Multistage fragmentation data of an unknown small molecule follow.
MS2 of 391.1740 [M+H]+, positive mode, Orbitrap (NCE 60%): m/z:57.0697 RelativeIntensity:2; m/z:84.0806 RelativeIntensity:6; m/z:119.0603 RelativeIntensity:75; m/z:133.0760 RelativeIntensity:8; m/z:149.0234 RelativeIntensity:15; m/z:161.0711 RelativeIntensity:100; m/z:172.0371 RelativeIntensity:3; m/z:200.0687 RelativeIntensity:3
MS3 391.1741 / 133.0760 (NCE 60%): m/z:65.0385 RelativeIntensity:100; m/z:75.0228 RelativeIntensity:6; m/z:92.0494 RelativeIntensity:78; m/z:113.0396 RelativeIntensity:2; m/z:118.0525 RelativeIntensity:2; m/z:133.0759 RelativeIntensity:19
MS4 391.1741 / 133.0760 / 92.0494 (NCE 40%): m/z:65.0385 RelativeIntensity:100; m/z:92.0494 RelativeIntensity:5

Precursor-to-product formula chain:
C20H22F3N4O+, minus C12H13F3N2O gives C8H9N2+, minus C2H3N gives C6H6N+
FORMULA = C20H21F3N4O
CLASS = Piperazines
NAME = Flibanserin
SMILES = O=c1[nH]c2ccccc2n1CCN1CCN(c2cccc(C(F)(F)F)c2)CC1
